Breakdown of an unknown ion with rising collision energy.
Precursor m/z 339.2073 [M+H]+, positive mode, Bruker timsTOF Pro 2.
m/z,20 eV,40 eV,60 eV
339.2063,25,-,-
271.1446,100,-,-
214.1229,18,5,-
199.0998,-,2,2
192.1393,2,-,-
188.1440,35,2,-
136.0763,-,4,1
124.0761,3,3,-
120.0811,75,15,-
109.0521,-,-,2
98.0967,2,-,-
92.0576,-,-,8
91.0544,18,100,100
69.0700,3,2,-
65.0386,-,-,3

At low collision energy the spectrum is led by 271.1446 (C16H19N2O2+); at high energy, 91.0544 (C7H7+) takes over.
- Molecular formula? C21H26N2O2
- Tentative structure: COc1ccccc1NC(=O)CN(Cc1ccccc1)C(C)C1CC1
- Title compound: 2-[benzyl(1-cyclopropylethyl)amino]-N-(2-methoxyphenyl)acetamide
